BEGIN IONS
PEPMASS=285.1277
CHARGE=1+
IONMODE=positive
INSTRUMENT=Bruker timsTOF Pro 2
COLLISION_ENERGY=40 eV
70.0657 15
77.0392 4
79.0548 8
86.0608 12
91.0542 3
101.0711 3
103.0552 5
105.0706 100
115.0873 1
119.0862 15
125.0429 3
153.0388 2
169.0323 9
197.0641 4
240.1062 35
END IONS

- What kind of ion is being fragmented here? [M+H]+
- Empirical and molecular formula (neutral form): C13H20N2O3S
- Output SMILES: Cc1ccc(C)c(S(=O)(=O)CCN(C)CC(N)=O)c1
